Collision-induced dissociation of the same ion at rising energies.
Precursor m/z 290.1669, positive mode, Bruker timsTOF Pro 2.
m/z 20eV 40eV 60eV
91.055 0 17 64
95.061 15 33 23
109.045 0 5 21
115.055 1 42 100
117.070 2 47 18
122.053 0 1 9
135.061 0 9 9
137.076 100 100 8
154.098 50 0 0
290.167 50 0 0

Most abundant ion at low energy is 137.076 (C9H10F+); at high energy it is 115.055 (C9H7+).
Adduct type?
[M+H]+
Which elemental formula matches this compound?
C16H20FN3O
Connectivity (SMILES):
Cc1ccc(C(C)NC(=O)CCc2cnn(C)c2)cc1F
